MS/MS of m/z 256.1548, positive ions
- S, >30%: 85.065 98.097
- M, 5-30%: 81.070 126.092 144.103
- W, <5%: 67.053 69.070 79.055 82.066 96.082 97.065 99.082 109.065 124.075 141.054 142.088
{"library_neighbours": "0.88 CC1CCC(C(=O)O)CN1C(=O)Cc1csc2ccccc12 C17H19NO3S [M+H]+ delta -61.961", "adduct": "[M+H]+", "neutral_mass": "255.1471", "formula": "C13H21NO4", "precursor_ion": "C13H22NO4+", "fragments": "144.103 C7H14NO2+; 126.092 C7H12NO+; 98.097 C6H12N+; 85.065 C5H9O+; 81.070 C6H9+", "smiles": "CC1CCOC1C(=O)N1CC(C)C(C)(C(=O)O)C1", "instrument": "Bruker timsTOF Pro 2", "collision_energy": "40 eV", "ccs": "153.8"}
